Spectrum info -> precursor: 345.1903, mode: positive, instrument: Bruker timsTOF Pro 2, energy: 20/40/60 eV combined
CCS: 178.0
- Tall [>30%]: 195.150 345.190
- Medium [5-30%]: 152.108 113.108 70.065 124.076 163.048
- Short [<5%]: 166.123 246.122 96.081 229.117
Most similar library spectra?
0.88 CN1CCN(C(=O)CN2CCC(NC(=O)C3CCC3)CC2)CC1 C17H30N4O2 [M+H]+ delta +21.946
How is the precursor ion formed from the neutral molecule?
[M+H]+
Which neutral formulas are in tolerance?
C16H23F3N4O (+1.8 ppm), C14H29FO8 (-4.7 ppm), C16H29ClN4S (+8.4 ppm); 44 CHNOPSFCl formulas within 10 ppm
Which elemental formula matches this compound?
C16H23F3N4O
Top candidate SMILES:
C1(NC(=O)C2CCC2)CCN(Cc2nccn2CC(F)(F)F)CC1
Can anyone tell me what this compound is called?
N-(1-{[1-(2,2,2-trifluoroethyl)-1H-imidazol-2-yl]methyl}piperidin-4-yl)cyclobutanecarboxamide
